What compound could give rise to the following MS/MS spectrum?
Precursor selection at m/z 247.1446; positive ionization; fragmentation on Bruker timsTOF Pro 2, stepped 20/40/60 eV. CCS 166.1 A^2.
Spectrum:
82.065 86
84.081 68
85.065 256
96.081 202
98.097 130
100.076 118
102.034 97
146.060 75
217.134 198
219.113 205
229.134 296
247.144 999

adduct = [M+H]+
neutral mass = 246.1368
precursor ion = C14H19N2O2+
fragments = 229.134 C14H17N2O+, 219.113 C12H15N2O2+, 85.065 C5H9O+
neutral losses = H2O (water) to 229.134, C2H4 (ethylene) to 219.113
formula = C14H18N2O2
rdbe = 7
smiles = CC1OCCC1NCCOc1ccc(C#N)cc1
